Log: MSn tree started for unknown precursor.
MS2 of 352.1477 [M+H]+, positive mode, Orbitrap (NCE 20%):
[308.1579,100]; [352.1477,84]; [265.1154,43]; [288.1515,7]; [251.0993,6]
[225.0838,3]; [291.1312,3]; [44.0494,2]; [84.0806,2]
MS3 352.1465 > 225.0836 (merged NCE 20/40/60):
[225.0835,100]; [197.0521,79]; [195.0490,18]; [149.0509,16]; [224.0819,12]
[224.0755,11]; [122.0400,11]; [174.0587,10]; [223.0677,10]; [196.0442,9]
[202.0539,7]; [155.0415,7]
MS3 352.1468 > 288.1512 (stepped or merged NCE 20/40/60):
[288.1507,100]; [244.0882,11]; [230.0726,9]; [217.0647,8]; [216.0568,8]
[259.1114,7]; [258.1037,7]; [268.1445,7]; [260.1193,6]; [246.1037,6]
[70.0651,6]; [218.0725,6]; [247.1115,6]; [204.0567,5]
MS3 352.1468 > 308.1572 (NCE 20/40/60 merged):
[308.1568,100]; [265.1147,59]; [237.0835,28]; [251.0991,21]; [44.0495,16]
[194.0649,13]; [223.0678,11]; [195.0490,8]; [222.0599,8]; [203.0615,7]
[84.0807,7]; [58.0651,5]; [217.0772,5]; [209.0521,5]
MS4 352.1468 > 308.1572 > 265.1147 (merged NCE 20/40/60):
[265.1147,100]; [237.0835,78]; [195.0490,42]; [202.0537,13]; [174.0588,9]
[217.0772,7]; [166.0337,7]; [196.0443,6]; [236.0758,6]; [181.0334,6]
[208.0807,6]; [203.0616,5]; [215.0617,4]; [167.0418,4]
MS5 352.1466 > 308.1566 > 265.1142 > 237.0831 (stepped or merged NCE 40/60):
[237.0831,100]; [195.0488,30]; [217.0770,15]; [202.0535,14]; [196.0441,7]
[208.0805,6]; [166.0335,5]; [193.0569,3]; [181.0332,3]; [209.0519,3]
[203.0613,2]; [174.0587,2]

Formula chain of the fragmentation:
C17H20F2N3O3+ -(C6H9NO2)-> C11H11F2N2O+
C17H20F2N3O3+ -(CHFO2)-> C16H19FN3O+
C17H20F2N3O3+ -(CO2)-> C16H20F2N3O+ -(C2H5N)-> C14H15F2N2O+ -(C2H4)-> C12H11F2N2O+
formula: C17H19F2N3O3
class: Quinolines and derivatives / Quinoline carboxylic acids
smiles: CCn1cc(C(=O)O)c(=O)c2cc(F)c(N3CCNC(C)C3)c(F)c21
name: lomefloxacin
